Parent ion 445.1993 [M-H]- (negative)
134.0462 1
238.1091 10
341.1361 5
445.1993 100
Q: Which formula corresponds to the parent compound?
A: C24H26N6O3
Q: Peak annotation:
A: 341.1361 C16H17N6O3-; 238.1091 C13H12N5-
Q: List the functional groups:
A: amide, methoxy, benzene ring, pyrazole, pyrimidine
Q: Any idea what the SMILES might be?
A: COc1cc(OC)cc(C(=O)NCCn2ncc3c(NCCc4ccccc4)ncnc32)c1
Q: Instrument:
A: Orbitrap ID-X
Q: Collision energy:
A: NCE 20%
